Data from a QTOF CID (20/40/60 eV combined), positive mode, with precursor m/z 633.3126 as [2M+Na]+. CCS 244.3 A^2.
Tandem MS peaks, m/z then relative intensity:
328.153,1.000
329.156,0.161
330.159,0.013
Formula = C17H23NO4
Fragments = 328.153 C17H23NNaO4+
